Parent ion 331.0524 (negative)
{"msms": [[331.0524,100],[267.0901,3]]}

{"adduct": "[M-H]-", "neutral_mass": "332.0598", "formula": "C13H17ClN2O4S", "smiles": "CC1CCC(NS(=O)(=O)c2ccc(Cl)c([N+](=O)[O-])c2)CC1", "name": "4-chloro-N-(4-methylcyclohexyl)-3-nitrobenzenesulfonamide", "instrument": "Orbitrap ID-X", "collision_energy": "NCE 20"}
